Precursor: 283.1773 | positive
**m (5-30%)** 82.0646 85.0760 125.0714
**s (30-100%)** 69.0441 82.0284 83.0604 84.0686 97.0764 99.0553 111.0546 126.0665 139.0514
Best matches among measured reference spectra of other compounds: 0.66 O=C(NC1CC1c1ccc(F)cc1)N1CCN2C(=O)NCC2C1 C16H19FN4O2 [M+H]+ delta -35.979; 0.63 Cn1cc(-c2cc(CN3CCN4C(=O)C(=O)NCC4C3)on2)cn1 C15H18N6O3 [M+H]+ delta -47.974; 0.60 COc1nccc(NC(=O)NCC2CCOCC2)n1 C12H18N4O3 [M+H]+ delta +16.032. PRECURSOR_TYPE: [M+H]+. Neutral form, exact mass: 282.1692. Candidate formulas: C10H23FN4O4 (-1.1 ppm), C13H22N4O3 (+3.0 ppm), C12H26O7 (+7.7 ppm); 12 CHNOPSFCl formulas within 10 ppm. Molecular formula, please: C13H22N4O3. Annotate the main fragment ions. 139.0514 C6H7N2O2+, 126.0665 C5H8N3O+, 111.0546 C5H7N2O+, 97.0764 C5H9N2+, 83.0604 C4H7N2+. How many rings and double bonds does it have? 5. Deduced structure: CCN(C(=O)N1CCN2C(=O)C(=O)NCC2C1)C(C)C. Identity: N-ethyl-6,7-dioxo-N-(propan-2-yl)-octahydro-1H-[1,4]diazino[1,2-a]pyrazine-2-carboxamide. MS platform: Bruker timsTOF Pro 2. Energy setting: 60 eV. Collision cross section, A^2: 165.5.
